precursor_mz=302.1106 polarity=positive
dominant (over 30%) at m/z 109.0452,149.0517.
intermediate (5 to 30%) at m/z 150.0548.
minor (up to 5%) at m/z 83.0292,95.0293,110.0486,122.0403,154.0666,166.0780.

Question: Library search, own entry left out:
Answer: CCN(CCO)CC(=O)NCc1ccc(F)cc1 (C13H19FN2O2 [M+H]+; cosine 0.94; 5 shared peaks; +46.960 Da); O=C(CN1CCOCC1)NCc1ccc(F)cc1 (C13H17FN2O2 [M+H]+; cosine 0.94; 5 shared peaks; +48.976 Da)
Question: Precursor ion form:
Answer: [M+H]+
Question: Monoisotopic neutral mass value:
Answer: 301.1027
Question: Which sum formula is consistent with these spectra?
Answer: C16H13F2N3O
Question: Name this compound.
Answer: N-[(5-fluoro-1H-1,3-benzodiazol-2-yl)methyl]-2-(2-fluorophenyl)acetamide
Question: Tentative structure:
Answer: O=C(Cc1ccccc1F)NCc1nc2cc(F)ccc2[nH]1
Question: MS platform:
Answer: Bruker timsTOF Pro 2
Question: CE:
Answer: 40 eV
Question: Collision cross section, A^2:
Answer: 168.9
